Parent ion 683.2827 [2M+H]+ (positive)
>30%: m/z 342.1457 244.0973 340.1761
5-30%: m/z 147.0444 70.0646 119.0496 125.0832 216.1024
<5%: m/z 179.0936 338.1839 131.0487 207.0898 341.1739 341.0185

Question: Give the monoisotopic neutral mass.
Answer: 341.1376
Question: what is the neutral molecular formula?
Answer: C18H19N3O4
Question: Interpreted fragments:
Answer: 342.1457 C18H20N3O4+, 244.0973 C14H14NO3+, 147.0444 C9H7O2+
Question: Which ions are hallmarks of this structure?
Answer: 70.0646 = pyrrolinium (proline/pyrrolidine immonium)
Question: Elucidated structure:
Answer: CCc1nc(C2CCCN2C(=O)C2Cc3ccccc3C(=O)O2)no1
Question: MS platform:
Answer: Bruker timsTOF Pro 2
Question: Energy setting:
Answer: stepped 20/40/60 eV
Question: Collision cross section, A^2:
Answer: 240.9
